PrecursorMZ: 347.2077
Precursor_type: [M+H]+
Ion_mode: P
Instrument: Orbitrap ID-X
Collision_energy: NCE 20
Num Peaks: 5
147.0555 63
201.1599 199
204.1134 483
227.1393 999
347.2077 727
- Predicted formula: C18H26N4O3
- rdbe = 8
- Molecular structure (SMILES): COC(=O)C1CCN(CCCNC(=O)c2cc3c(ccn3C)[nH]2)CC1
